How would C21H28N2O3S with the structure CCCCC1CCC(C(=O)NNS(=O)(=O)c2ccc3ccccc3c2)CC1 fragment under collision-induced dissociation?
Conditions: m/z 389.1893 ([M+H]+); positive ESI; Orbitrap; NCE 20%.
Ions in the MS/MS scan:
57.0697 22
69.0696 5
81.0695 16
83.0852 100
97.1008 26
139.1479 46
167.1429 4
175.0214 4
177.1275 3
